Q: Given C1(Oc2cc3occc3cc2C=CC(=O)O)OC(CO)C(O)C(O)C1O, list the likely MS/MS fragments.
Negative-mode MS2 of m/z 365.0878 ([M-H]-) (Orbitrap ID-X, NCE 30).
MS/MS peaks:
Tall (> 30 %) | 159.0443 [C10H7O2-] 203.0340 [C11H7O4-]
Medium (5–30 %) | 59.0133 [C2H3O2-] 89.0238 [C3H5O3-]
Short (≤ 5 %) | 71.0133 [C3H3O2-] 101.0238 [C4H5O3-] 113.0238 [C5H5O3-]
